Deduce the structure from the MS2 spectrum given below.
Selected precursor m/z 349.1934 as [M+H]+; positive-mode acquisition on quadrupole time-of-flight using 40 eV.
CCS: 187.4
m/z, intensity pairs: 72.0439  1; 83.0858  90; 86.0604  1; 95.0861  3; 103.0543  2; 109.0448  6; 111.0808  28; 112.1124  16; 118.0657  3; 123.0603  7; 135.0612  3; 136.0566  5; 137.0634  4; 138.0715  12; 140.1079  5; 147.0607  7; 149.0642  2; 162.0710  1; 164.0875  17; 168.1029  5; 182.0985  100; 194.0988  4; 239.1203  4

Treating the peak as [M+H]+ leaves a neutral of 349.1934 - 1.0073 = 348.1861 Da.
We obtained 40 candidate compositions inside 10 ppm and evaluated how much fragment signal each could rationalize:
C12H25FN8OS +1.5 ppm, 98%
C19H28N2O2S -2.9 ppm, 98%
C19H25FN2O3 +3.5 ppm, 100%
C14H23F3N6O -7.0 ppm, 100%
C12H22F2N8O2 +7.9 ppm, 98%
Both C19H25FN2O3 and C14H23F3N6O annotate the same product ions, yet the formula is C19H25FN2O3 (+3.5 ppm, RDBE 8).
Formulas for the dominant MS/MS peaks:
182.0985 C10H13FNO+, loss of C9H13NO2
164.0875 C10H11FN+, loss of C9H15NO3
147.0607 C10H8F+, loss of C9H18N2O3
138.0715 C8H9FN+, loss of C11H17NO3
123.0603 C8H8F+, loss of C11H18N2O3
112.1124 C7H14N+, loss of C12H12FNO3
111.0808 C7H11O+, loss of C12H15FN2O2
109.0448 C7H6F+, loss of C12H20N2O3; fluorobenzyl
83.0858 C6H11+, loss of C13H15FN2O3
Candidate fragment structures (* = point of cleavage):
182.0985 *N1CCOC(c2cccc(F)c2)C1
123.0603 *CC(*)c1cccc(F)c1
111.0808 *C(=O)C1CCCCC1
109.0448 *C(*)c1cccc(F)c1
All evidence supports C19H25FN2O3 with the connectivity O=C(NCC(=O)N1CCOC(c2cccc(F)c2)C1)C1CCCCC1.
